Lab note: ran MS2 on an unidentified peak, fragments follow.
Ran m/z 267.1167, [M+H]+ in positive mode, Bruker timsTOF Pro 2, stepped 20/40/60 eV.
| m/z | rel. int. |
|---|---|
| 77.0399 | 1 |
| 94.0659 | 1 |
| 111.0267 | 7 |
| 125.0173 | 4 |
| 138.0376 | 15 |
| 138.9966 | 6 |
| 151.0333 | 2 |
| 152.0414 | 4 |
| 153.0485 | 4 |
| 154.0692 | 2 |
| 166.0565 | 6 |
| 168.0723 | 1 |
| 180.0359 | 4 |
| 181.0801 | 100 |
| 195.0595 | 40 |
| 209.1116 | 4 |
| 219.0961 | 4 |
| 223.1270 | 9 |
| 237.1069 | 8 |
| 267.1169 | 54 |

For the [M+H]+ case the neutral comes to 267.1167 - 1.0073 = 266.1094 Da.
Only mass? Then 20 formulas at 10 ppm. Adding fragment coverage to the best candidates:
C13H18N2O2S +2.0 ppm, 99%
C12H20ClFO3 +3.5 ppm, 86%
C11H20FO4P +4.1 ppm, 76%
In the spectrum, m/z 138.0376 is attributed to C7H8NS+ from C13H18N2O2S, which C12H20ClFO3 cannot reproduce.
C13H18N2O2S accounts for the largest share of fragment intensity and is selected (+2.0 ppm, RDBE 6).
Observed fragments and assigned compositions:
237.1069 C12H17N2OS+, loss of formaldehyde (CH2O)
223.1270 C12H19N2S+, loss of CO2
195.0595 C9H11N2OS+, loss of C4H8O
181.0801 C9H13N2S+, loss of C4H6O2
166.0565 C8H10N2S+, loss of C5H9O2
138.9966 C5H3N2OS+, loss of C8H16O
138.0376 C7H8NS+, loss of C6H11NO2
These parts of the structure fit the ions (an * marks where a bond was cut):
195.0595 *C(=O)Nc1nc2c(s1)CCC2(C)C
166.0565 *Nc1nc2c(s1)CCC2(C)C
Answer: C13H18N2O2S, CC1(C(=O)Nc2nc3c(s2)CCC3(C)C)COC1
